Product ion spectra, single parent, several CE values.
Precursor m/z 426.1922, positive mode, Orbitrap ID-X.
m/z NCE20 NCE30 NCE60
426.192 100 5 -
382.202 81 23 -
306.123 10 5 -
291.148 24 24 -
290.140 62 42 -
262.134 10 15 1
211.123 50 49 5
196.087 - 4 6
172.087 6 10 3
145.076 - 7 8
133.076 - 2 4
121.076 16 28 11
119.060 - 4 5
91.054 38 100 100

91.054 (C7H7+) becomes the base peak at high energy, while 426.192 (C25H24N5O2+) holds that role at low energy.
1. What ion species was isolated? [M+H]+
2. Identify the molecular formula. C25H23N5O2
3. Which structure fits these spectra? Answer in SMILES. c1cccc(COC(=O)c2nc3ccccc3nc2N2CCN(c3ccccn3)CC2)c1
4. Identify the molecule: BENZYL 3-[4-(PYRIDIN-2-YL)PIPERAZIN-1-YL]QUINOXALINE-2-CARBOXYLATE
